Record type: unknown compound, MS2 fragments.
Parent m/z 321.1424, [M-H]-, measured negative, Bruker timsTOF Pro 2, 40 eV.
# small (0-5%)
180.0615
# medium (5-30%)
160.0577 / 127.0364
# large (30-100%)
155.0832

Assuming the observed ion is [M-H]-, M is 321.1424 + 1.0073 = 322.1497 Da.
Mass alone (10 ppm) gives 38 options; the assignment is C17H20F2N2O2, error +1.2 ppm, RDBE 8.
Explained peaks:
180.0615 C10H8F2N-, loss of C7H11NO2
155.0832 C7H11N2O2-, loss of C10H8F2
127.0364 C7H5F2-, loss of C10H14N2O2
Structural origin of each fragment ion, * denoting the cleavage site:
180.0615 *NC1CCCc2c(F)cc(F)cc21
155.0832 *NC(=O)C1CCCC(=O)N1C
127.0364 *Cc1c(*)cc(F)cc1F
The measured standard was N-[(1R)-5,7-difluoro-1,2,3,4-tetrahydronaphthalen-1-yl]-1-methyl-6-oxopiperidine-2-carboxamide (C17H20F2N2O2), SMILES C1CCC(NC(=O)C2CCCC(=O)N2C)c2cc(F)cc(F)c21.
